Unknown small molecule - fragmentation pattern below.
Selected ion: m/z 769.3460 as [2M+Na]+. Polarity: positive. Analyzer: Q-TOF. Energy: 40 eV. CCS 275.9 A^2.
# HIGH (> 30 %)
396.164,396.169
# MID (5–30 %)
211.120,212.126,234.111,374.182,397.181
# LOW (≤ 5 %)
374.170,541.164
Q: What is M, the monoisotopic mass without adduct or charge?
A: 373.1790
Q: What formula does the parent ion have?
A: C46H46N6NaO4+
Q: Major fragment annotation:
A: 396.169 C23H23N3NaO2+
Q: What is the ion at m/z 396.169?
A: C23H23N3NaO2+
Q: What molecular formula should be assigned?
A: C23H23N3O2
Q: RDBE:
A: 14
Q: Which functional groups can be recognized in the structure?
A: amide, benzene ring, pyrazole
Q: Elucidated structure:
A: O=C(NC1CCCc2c1cnn2Cc1ccccc1)C1Cc2ccccc2O1
Q: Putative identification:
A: N-(1-benzyl-4,5,6,7-tetrahydro-1H-indazol-4-yl)-2,3-dihydro-1-benzofuran-2-carboxamide
